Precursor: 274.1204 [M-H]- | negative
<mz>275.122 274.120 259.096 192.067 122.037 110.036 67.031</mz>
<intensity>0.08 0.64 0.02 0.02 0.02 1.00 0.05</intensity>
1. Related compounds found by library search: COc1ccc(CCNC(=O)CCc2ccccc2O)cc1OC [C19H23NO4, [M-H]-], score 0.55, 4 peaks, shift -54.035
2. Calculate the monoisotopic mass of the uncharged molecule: 275.1270
3. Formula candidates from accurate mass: C6H19ClFN7O2 (+1.4 ppm), C14H17N3O3 (+2.5 ppm), C13H22ClNO3 (-4.2 ppm), C8H18N7O2P (+6.2 ppm); 17 CHNOPSFCl formulas within 10 ppm
4. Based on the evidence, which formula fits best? C14H17N3O3
5. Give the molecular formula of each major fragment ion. 110.036 C4H4N3O-; 67.031 C3H3N2-
6. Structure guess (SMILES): c1c(CCNC(=O)c2cc[nH]n2)ccc(OC)c1OC
7. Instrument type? Bruker timsTOF Pro 2
8. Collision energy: 20 eV
9. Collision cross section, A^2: 163.4
